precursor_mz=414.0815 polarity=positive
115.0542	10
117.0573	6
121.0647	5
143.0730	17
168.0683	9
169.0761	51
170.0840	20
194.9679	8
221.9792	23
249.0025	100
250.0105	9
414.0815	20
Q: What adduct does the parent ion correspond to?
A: [M+H]+
Q: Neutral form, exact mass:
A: 413.0739
Q: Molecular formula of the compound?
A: C20H20BrN3O2
Q: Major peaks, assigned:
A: 250.0105 C11H11BrN2+, 249.0025 C11H10BrN2+, 221.9792 C9H7BrN2+, 194.9679 C8H6BrN+, 170.0840 C11H10N2+, 169.0761 C11H9N2+, 168.0683 C11H8N2+, 143.0730 C10H9N+
Q: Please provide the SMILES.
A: O=C(NCCc1ccc(O)cc1)C1CCC2=Nc3ccc(Br)cc3CN21
Q: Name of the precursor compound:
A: (Rac)-NMDAR antagonist 1
Q: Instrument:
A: Orbitrap ID-X, MSn scans merged into one pseudo-MS2
Q: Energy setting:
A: stepped or merged NCE 20/40/60
